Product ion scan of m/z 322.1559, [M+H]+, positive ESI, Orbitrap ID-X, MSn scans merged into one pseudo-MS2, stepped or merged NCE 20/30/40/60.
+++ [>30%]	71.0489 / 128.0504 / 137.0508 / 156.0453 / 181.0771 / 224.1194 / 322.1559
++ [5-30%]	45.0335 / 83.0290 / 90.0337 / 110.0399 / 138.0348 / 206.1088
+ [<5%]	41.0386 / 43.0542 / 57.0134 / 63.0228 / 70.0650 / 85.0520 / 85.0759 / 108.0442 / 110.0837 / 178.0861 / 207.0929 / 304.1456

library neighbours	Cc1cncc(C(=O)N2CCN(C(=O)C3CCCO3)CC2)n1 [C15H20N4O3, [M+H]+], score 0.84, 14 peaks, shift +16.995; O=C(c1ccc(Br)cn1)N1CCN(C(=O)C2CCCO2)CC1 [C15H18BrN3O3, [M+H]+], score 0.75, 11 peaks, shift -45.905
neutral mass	321.1489
formula	C16H20FN3O3
smiles	c1(C)cnc(C(=O)N2CCN(C(=O)C3CCCO3)CC2)c(F)c1
